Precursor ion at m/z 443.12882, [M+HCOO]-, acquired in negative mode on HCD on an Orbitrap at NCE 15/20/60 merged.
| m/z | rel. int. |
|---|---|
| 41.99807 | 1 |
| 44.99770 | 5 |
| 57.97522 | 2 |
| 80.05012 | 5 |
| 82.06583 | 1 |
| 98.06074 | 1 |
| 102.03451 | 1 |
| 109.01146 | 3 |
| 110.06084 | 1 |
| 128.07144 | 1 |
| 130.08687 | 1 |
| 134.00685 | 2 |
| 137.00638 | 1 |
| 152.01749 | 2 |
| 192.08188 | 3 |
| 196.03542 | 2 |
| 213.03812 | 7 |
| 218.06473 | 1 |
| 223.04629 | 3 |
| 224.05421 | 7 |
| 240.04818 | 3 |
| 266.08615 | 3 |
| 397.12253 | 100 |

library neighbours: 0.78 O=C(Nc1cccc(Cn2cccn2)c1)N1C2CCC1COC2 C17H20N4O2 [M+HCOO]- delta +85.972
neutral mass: 398.1300
formula: C21H22N2O4S
precursor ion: C22H23N2O6S-
fragments: 397.12253 C21H21N2O4S-; 240.04818 C14H10NOS-; 224.05421 C14H10NS-; 223.04629 C14H9NS-; 80.05012 C5H6N-
smiles: c1(C(C(=O)N2CC(CO)C(CO)C2)n2sc3ccccc3c2=O)ccccc1
